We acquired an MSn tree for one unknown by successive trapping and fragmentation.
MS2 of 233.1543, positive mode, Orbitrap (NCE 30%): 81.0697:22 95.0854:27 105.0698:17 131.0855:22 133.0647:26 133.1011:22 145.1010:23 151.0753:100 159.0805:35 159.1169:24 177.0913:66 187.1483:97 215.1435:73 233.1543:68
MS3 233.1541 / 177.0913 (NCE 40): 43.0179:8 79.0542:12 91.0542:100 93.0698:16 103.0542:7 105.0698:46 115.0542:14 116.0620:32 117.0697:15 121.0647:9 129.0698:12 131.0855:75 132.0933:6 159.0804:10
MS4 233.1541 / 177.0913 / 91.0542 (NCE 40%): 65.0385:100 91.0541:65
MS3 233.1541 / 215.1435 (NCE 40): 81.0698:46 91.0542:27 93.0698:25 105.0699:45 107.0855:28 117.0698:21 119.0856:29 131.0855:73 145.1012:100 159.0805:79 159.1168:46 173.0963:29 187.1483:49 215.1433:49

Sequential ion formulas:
C15H21O2+, minus C4H8 gives C11H13O2+, minus C4H6O2 gives C7H7+
C15H21O2+, minus H2O gives C15H19O+
Q: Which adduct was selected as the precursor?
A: [M+H]+
Q: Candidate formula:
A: C15H20O2
Q: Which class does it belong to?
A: Terpene lactones
Q: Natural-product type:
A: Terpenoids / Sesquiterpenoids / Eudesmane sesquiterpenoids
Q: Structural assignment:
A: C=C1CCCC2(C)CC3OC(=O)C(C)=C3CC12
Q: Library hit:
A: Atractylenolide II
Q: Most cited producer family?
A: Asteraceae
